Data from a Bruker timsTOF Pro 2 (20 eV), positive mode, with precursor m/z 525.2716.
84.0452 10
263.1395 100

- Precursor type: [2M+H]+
- Anyone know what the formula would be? C14H18N2O3
- What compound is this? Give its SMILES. Cc1cccc(C)c1OCC(=O)NC1CNC(=O)C1
